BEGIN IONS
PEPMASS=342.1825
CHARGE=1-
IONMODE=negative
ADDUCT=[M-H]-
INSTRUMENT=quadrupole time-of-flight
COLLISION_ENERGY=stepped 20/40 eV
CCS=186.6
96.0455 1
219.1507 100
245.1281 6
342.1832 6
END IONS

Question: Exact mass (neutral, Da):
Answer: 343.1896
Question: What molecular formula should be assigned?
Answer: C19H25N3O3
Question: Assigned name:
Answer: 2-({[(furan-2-yl)methyl]carbamoyl}amino)-N-[2-methyl-2-(2-methylphenyl)propyl]acetamide
Question: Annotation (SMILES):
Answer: Cc1ccccc1C(C)(C)CNC(=O)CNC(=O)NCc1ccco1
